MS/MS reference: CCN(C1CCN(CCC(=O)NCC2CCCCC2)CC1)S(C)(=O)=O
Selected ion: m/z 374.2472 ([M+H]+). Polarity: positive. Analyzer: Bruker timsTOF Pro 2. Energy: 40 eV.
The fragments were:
LOW ABUNDANCE, 0-5%: 70.066 [C4H8N+] 97.089 [C6H11N+] 111.093 [C6H11N2+] 112.113 [C7H14N+] 140.131 [C8H16N2+] 168.140 [C10H18NO+] 251.211 [C15H27N2O+] | LESS ABUNDANT, 5-30%: 96.082 [C6H10N+] 98.097 [C6H12N+] 139.124 [C8H15N2+] 176.075 [C7H14NO2S+] 221.114 | ABUNDANT, 30-100%: 219.117
Ion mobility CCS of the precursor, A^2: 201.7
